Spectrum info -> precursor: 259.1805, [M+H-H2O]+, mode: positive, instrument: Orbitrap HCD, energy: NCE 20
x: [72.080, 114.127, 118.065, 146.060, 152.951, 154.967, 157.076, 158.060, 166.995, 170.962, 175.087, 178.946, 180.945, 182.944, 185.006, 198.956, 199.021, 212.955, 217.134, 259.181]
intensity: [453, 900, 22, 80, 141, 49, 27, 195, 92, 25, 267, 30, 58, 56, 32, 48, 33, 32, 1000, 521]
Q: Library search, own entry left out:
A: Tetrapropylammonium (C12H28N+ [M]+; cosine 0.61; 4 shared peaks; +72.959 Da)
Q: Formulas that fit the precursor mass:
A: C16H24N2O2 (0.0 ppm), C9H24N8S (-2.4 ppm), C11H25ClN6 (+3.1 ppm); 4 CHNOPSFCl formulas within 5 ppm
Q: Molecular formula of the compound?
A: C16H24N2O2
Q: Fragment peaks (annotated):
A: 217.134 C13H17N2O+; 146.060 C9H8NO+; 114.127 C7H16N+; 72.080 C4H10N+
Q: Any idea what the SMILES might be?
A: COc1ccc(C2C(CNC(C)=O)CCCN2C)cc1
